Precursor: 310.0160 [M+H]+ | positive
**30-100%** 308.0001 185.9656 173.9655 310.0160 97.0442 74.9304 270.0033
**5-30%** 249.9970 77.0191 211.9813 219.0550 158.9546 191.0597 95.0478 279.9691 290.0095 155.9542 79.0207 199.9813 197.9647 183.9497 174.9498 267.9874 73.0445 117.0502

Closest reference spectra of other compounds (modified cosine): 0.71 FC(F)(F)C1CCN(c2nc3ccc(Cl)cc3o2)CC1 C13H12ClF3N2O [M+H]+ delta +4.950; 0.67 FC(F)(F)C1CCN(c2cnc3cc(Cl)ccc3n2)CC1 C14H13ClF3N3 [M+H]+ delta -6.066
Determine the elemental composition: C10H11BrF3N3
Functional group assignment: piperidine; pyrimidine; trifluoromethyl; aryl bromide
Elucidated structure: FC(F)(F)C1CCN(c2ncc(Br)cn2)CC1
MS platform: Orbitrap ID-X
Energy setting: 60% (normalized)
